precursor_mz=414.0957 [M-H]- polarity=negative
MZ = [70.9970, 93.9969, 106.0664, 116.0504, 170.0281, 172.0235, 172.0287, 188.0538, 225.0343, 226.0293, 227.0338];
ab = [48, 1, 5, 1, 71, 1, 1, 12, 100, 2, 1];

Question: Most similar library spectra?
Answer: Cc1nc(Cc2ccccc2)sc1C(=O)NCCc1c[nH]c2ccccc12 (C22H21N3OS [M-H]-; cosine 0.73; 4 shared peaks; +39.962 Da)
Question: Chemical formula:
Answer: C20H21N3O3S2
Question: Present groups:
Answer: amide; sulfonamide; benzene ring; thiazole
Question: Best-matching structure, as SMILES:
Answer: CNS(=O)(=O)c1ccc(CNC(=O)c2sc(Cc3ccccc3)nc2C)cc1
Question: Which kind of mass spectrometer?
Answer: Bruker timsTOF Pro 2
Question: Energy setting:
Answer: 40 eV
Question: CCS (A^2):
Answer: 210.1
